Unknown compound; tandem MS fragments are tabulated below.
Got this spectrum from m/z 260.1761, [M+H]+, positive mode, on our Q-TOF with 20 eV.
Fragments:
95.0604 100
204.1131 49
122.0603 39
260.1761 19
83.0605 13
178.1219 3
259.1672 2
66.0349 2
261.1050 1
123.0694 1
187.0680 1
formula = C15H21N3O
smiles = CCC(C)Oc1cccc(NCc2cnn(C)c2)c1
